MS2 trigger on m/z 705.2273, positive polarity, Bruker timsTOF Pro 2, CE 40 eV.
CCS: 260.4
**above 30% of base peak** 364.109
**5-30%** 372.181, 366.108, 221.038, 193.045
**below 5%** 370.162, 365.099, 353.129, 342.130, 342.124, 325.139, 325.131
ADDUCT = [2M+Na]+
FORMULA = C18H19N3O2S
SMILES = Cc1ccc(NC(=O)C2CSCN2C(=O)c2cccnc2)cc1C
